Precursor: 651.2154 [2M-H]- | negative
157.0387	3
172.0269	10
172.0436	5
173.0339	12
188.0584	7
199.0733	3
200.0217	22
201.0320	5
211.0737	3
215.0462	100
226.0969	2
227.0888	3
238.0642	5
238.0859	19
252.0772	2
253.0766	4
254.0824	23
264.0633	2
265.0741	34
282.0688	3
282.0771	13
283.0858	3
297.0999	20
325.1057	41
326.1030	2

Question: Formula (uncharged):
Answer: C15H14N6O3
Question: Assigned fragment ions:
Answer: 325.1057 C15H13N6O3-
Question: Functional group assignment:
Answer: ester; amide; methoxy; benzene ring; pyrazole
Question: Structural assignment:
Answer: COC(=O)c1cn(-c2cccc(NC(=O)c3ccnn3C)c2)nn1
Question: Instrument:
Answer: Bruker timsTOF Pro 2
Question: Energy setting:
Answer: 60 eV
